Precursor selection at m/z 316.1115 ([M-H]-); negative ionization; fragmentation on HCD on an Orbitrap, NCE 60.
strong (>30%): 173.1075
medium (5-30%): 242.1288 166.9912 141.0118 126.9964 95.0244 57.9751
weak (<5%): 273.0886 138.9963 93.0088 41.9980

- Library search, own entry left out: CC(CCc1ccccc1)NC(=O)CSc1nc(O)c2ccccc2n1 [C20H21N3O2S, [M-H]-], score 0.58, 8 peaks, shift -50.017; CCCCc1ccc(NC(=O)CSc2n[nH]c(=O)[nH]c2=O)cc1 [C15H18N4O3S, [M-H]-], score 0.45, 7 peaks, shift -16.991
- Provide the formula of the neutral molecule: C16H19N3O2S
- Unsaturation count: 9
- SMILES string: CC(C)(C)c1ccc(NC(=O)CSc2nccc(=O)[nH]2)cc1
